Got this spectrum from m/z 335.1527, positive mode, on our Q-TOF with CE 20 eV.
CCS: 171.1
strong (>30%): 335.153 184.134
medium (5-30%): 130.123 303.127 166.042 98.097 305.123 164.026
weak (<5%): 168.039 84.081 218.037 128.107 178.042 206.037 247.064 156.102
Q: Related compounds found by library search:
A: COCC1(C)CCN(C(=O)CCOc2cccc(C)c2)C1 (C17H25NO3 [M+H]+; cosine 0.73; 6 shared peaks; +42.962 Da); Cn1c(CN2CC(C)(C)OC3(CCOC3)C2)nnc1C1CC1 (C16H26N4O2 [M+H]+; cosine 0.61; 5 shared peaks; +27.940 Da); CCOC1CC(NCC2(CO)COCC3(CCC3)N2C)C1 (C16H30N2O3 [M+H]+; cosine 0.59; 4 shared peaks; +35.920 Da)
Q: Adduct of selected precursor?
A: [M+H]+
Q: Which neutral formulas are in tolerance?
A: C18H23ClN2O2 (+1.8 ppm), C17H23N2O3P (+2.4 ppm), C16H22N4O2S (-2.8 ppm), C13H25F3O4S (+8.6 ppm); 55 CHNOPSFCl formulas within 10 ppm
Q: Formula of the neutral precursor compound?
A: C18H23ClN2O2
Q: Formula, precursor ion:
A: C18H24ClN2O2+
Q: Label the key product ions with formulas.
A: 303.127 C17H20ClN2O+; 184.134 C10H18NO2+; 166.042 C9H9ClN+; 130.123 C7H16NO+; 98.097 C6H12N+
Q: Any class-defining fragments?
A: 84.081 = tetrahydropyridinium (piperidine type)
Q: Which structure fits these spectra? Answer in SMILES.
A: COCC1CCCN(C(=O)CCn2ccc3cc(Cl)ccc32)C1
Q: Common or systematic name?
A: 3-(5-chloro-1H-indol-1-yl)-1-[3-(methoxymethyl)piperidin-1-yl]propan-1-one
